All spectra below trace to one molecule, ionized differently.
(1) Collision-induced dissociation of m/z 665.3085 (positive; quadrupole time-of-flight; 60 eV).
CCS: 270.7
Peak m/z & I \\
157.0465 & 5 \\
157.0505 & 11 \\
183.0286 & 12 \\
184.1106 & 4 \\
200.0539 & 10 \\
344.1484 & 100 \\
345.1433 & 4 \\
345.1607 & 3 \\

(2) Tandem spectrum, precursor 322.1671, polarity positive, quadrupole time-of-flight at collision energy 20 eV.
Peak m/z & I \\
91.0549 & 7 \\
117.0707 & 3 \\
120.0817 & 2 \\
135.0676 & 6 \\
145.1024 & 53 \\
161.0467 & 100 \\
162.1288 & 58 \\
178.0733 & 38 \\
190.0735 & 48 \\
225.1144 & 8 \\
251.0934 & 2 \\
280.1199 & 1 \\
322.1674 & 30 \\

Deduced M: 321.1596 from 665.3085 as [2M+Na]+, 321.1598 from 322.1671 as [M+H]+.
- Molecular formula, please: C18H19N5O
- Which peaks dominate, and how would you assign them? from the [2M+Na]+ precursor, 344.1484 C18H19N5NaO+; 200.0539 C7H7N5NaO+; 184.1106 C11H15NNa+; 183.0286 C7H4N4NaO+
- Top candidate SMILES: n1c(NC(=O)NC2C(c3ccccc3)C2(C)C)nn2ccccc12
